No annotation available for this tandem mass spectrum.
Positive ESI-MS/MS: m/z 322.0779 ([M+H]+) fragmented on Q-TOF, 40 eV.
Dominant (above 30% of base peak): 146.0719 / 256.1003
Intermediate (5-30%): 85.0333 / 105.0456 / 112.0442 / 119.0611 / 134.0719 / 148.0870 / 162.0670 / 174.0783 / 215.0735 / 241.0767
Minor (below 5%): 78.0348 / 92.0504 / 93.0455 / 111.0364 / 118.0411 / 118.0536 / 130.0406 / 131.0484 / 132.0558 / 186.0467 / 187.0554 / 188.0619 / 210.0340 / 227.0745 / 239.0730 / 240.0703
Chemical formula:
C13H12FN5O2S
Please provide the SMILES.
Cc1nn(C)c2ncc(S(=O)(=O)Nc3ccc(F)cn3)cc12
